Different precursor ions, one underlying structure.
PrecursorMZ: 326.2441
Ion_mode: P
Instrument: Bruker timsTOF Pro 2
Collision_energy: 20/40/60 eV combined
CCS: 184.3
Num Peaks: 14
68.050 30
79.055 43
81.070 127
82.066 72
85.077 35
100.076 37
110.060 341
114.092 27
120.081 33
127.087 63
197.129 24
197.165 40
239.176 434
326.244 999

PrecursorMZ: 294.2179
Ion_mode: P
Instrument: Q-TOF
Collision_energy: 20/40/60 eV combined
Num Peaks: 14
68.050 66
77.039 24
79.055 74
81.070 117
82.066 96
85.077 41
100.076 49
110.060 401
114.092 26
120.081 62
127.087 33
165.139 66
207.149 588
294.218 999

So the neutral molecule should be 325.2368 from 326.2441 as [M+H]+; 325.2368 from 294.2179 as [M+H-CH3OH]+.
Which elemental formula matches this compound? C17H31N3O3. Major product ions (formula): from the [M+H]+ precursor, 239.176 C13H23N2O2+; 127.087 C6H11N2O+; 110.060 C6H8NO+; 82.066 C5H8N+; 81.070 C6H9+. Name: 4-[(4-methoxycyclohexyl)amino]-1-[2-(morpholin-4-yl)ethyl]pyrrolidin-2-one. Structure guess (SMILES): COC1CCC(NC2CC(=O)N(CCN3CCOCC3)C2)CC1.
